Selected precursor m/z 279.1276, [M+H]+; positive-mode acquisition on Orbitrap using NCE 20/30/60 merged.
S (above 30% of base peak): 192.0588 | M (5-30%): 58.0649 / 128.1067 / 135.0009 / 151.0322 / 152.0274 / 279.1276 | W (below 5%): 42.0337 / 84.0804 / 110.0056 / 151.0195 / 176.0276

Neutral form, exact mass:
278.1201
Which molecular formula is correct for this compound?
C13H18N4OS
Which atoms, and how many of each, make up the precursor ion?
C13H19N4OS+
Peak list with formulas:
192.0588 C9H10N3S+; 152.0274 C6H6N3S+; 135.0009 C6H3N2S+; 128.1067 C7H14NO+; 58.0649 C3H8N+
Neutral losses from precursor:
C4H9NO (morpholine) to 192.0588
Please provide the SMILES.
CC(CN1CCOCC1)Nc1ncnc2sccc12
